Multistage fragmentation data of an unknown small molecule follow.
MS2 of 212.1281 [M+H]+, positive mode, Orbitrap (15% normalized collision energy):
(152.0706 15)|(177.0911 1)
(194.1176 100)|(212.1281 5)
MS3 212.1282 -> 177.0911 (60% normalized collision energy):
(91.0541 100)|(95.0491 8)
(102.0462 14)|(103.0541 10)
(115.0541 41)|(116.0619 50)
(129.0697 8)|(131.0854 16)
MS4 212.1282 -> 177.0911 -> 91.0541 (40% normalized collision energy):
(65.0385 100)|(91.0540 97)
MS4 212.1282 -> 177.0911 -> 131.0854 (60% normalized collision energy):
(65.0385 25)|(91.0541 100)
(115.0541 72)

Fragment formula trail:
C11H18NO3+ -(H5NO)-> C11H13O2+ -(C4H6O2)-> C7H7+
C11H18NO3+ -(H5NO)-> C11H13O2+ -(CH2O2)-> C10H11+
Question: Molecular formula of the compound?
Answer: C11H17NO3
Question: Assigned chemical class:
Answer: Benzenoids > Phenols > Benzenediols
Question: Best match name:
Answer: Isoproterenol
Question: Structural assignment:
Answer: CC(C)NCC(O)c1ccc(O)c(O)c1
